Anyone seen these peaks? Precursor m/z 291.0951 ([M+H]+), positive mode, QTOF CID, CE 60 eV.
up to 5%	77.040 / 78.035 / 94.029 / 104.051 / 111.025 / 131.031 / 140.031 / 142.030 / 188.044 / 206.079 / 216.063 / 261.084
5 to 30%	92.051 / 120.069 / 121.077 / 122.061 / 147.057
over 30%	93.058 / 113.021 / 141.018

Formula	C15H12F2N2O2
Smiles	O=C(Nc1cnc2c(c1)COCC2)c1ccc(F)c(F)c1
Name	3,4-difluoro-N-{5H,7H,8H-pyrano[4,3-b]pyridin-3-yl}benzamide
